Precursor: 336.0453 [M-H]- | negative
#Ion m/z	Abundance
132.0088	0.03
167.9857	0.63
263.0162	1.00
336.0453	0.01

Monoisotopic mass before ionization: 337.0517. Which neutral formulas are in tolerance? C11H10F3N3O6 (+1.2 ppm), C16H13ClFNO4 (+2.6 ppm), C12H12ClN7OS (+3.9 ppm), C15H10F3N3OS (+8.6 ppm); 97 CHNOPSFCl formulas within 10 ppm. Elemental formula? C16H13ClFNO4. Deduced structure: COC(=O)COc1ccc(NC(=O)c2ccccc2F)cc1Cl. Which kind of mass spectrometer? Bruker timsTOF Pro 2. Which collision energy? 20/40/60 eV combined. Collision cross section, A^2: 181.6.
